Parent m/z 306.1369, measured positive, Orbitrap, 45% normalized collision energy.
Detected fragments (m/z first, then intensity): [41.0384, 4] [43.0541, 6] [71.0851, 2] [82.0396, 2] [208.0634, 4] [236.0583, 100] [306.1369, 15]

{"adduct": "[M+H]+", "neutral_mass": "305.1295", "formula": "C16H20ClN3O", "smiles": "Cc1c(Cl)cccc1-n1ccnc(NCCC(C)C)c1=O"}
